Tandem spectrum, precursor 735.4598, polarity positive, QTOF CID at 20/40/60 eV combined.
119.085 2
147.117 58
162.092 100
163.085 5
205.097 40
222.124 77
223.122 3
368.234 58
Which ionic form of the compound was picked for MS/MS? [2M+H]+
Elemental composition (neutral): C22H29N3O2
Annotate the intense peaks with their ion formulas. 368.234 C22H30N3O2+; 222.124 C11H16N3O2+; 205.097 C11H13N2O2+; 163.085 C9H11N2O+; 162.092 C10H12NO+; 147.117 C11H15+
Contained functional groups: amide; urea; benzene ring
Propose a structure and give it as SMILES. C(C)(=O)Nc1cccc(C(C)NC(=O)NC(C)c2ccc(C(C)C)cc2)c1
